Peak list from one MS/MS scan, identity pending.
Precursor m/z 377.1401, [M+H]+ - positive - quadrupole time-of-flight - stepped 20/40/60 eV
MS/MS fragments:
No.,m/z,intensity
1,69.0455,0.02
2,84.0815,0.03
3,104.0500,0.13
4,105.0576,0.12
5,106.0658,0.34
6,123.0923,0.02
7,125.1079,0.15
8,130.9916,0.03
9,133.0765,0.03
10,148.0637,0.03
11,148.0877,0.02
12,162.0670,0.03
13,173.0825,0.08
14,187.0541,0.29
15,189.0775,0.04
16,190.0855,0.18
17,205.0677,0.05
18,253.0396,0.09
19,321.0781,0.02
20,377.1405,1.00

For [M+H]+ the neutral molecule weighs 377.1401 - 1.0073 = 376.1328.
Formula: C16H20N6O3S, +2.8 ppm, RDBE 10 (one of 121 candidates at 10 ppm).
Taking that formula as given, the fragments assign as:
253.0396 C9H9N4O3S+, loss of C7H12N2
189.0775 C9H9N4O+, loss of C7H12N2O2S
173.0825 C9H9N4+, loss of C7H12N2O3S
162.0670 C8H8N3O+, loss of C8H13N3O2S
130.9916 C3H3N2O2S+, loss of C13H18N4O
125.1079 C7H13N2+, loss of C9H8N4O3S
106.0658 C7H8N+, loss of C9H13N5O3S
105.0576 C7H7N+, loss of C9H14N5O3S
104.0500 C7H6N+, loss of C9H15N5O3S
The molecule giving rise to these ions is Cc1c(NS(=O)(=O)c2cn(CC(C)C)cn2)cccc1-n1cn[nH]c1=O (C16H20N6O3S).
